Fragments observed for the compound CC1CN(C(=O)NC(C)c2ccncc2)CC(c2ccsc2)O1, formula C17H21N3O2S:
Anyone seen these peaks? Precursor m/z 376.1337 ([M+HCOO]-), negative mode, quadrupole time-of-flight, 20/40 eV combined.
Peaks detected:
78.036 5 C5H4N-
82.995 12 C4H3S-
138.039 31 C7H8NS-
147.055 18 C8H7N2O-
182.060 7
182.065 40 C9H12NOS-
182.071 6
330.129 100 C17H20N3O2S-
